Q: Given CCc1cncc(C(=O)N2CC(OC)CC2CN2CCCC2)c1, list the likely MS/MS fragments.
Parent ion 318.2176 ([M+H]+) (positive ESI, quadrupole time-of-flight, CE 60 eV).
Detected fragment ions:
106.066 | 999 "C7H8N+"
134.061 | 278 "C8H8NO+"
77.040 | 192 "C6H5+"
79.056 | 167 "C6H7+"
120.082 | 85 "C8H10N+"
78.035 | 70 "C5H4N+"
132.069 | 61 "C8H8N2+"
147.092 | 45 "C9H11N2+"
93.071 | 41 "C7H9+"
247.145 | 41 "C14H19N2O2+"
91.055 | 25 "C7H7+"
CCS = 181.9
